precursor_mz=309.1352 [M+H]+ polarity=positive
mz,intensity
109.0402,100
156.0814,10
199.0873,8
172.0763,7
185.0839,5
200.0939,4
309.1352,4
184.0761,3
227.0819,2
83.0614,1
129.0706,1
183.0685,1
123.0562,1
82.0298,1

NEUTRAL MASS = 308.1273
CANDIDATE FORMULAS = C17H16N4O2 (+1.9 ppm), C9H17F5N4O2 (+2.5 ppm), C9H20F4N4OS (-4.8 ppm); 37 CHNOPSFCl formulas within 10 ppm
FORMULA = C17H16N4O2
PRECURSOR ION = C17H17N4O2+
FRAGMENTS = 199.0873 C12H11N2O+, 185.0839 C10H9N4+, 172.0763 C11H10NO+, 156.0814 C11H10N+, 109.0402 C5H5N2O+
GROUPS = amide, benzene ring, pyridine, pyrazole
SMILES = c1cccc(Oc2cc(CNC(=O)c3cnn(C)c3)ccn2)c1
INSTRUMENT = Bruker timsTOF Pro 2
COLLISION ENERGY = 40 eV
CCS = 174.6
